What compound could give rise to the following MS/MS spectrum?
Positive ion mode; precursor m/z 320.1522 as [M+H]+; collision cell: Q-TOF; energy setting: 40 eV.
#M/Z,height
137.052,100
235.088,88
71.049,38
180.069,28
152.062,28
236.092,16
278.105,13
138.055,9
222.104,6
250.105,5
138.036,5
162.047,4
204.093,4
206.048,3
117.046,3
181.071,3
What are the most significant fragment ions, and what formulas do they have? 278.105 C12H13FN5O2+; 206.048 C8H5FN5O+; 180.069 C7H7FN5+; 138.036 C7H5FNO+; 71.049 C4H7O+. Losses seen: C3H6 (propene) to 278.105. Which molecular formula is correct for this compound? C15H18FN5O2. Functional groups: amide, benzene ring, aryl fluoride. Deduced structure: CC(C)n1nnnc1-c1ccc(NC(=O)C2CCCO2)cc1F.
